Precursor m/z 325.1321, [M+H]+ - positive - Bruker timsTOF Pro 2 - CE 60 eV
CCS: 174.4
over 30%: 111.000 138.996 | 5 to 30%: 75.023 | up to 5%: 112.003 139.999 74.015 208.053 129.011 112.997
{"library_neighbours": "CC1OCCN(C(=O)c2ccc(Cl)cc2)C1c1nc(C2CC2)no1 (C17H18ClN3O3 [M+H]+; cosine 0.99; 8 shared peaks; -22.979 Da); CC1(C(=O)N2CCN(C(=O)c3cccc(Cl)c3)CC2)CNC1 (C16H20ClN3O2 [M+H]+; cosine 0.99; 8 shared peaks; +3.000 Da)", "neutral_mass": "324.1241", "candidate_formulas": "C11H18F2N4O5 (+0.9 ppm), C16H21ClN2O3 (+2.3 ppm), C14H17FN4O4 (+4.4 ppm); 49 CHNOPSFCl formulas within 10 ppm", "formula": "C16H21ClN2O3", "precursor_ion": "C16H22ClN2O3+", "fragments": "138.996 C7H4ClO+, 111.000 C6H4Cl+, 75.023 C6H3+, 74.015 C6H2+", "rdbe": "7", "smiles": "CCC(C(=O)O)N1CCCN(C(=O)c2cccc(Cl)c2)CC1"}
